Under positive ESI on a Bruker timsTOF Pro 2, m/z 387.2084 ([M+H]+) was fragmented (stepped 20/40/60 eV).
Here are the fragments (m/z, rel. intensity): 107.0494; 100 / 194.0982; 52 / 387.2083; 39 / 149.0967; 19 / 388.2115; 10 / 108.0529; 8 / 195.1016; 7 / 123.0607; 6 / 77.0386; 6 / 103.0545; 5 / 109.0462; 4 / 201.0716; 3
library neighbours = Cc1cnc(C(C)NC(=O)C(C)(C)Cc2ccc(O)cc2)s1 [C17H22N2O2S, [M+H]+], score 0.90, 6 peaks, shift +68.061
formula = C22H27FN2O3
precursor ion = C22H28FN2O3+
smiles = CC(C)Oc1ccc(CNC(=O)C(c2ccccc2F)N2CCOCC2)cc1
